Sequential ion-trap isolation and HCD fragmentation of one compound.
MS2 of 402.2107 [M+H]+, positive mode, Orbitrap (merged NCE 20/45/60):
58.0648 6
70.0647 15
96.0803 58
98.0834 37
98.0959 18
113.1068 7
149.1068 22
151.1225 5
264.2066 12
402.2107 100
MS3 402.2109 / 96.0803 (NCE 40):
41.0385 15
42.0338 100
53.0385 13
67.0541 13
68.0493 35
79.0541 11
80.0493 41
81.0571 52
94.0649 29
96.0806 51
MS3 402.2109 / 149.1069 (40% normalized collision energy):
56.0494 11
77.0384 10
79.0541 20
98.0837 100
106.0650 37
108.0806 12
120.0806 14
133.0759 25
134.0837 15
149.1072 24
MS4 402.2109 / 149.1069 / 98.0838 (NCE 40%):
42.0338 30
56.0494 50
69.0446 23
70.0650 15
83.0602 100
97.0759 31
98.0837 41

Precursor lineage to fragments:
C18H27F3N5O2+, minus C12H17F3N4O2 gives C6H10N+
C18H27F3N5O2+, minus C9H14F3N3O2 gives C9H13N2+, minus C4H3 gives C5H10N2+
Q: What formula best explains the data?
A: C18H26F3N5O2
Q: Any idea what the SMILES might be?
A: CN1CCN(CC#CCOC2CCN(Cc3nnc(C(F)(F)F)o3)CC2)CC1
